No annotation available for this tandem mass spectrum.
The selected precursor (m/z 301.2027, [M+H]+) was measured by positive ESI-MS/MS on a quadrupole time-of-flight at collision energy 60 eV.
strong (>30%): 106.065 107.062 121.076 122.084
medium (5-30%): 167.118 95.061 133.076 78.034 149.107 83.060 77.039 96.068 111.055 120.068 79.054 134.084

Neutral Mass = 300.1950
Formula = C17H24N4O
Smiles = Cn1ccnc1C1OCCCC1CNCCc1cccnc1
Name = {[(2R,3S)-2-(1-methyl-1H-imidazol-2-yl)oxan-3-yl]methyl}[2-(pyridin-3-yl)ethyl]amine
